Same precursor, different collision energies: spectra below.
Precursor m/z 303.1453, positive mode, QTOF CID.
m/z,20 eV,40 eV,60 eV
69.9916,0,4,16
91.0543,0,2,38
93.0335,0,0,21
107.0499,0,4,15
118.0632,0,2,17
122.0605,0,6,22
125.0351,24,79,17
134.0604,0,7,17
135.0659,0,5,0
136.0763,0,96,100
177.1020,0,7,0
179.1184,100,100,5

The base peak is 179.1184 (C10H15N2O+) when the collision energy is low and 136.0763 (C8H10NO+) when it is high.
Anyone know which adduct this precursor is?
[M+H]+
Exercise: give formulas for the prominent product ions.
179.1184 C10H15N2O+; 136.0763 C8H10NO+; 134.0604 C8H8NO+; 125.0351 C5H5N2O2+; 122.0605 C7H8NO+; 118.0632 C8H8N+; 107.0499 C7H7O+; 93.0335 C6H5O+
What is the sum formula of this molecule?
C15H18N4O3
Give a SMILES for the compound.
Cc1cc(NC(=O)N2CCN(c3cccc(O)c3)CC2)no1
